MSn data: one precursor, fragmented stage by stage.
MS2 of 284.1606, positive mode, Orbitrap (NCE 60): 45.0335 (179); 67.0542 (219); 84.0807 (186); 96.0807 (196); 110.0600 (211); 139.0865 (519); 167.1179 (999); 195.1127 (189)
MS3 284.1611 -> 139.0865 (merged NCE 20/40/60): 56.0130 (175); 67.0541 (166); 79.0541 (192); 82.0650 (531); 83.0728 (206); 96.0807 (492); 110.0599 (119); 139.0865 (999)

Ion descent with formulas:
C13H22N3O4+ -(C6H11NO3)-> C7H11N2O+
Q: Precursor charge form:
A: [M+H]+
Q: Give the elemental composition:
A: C13H21N3O4
Q: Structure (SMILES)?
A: C1CCC2(C1)NC(=O)N(CCCNC(=O)COC)C2=O
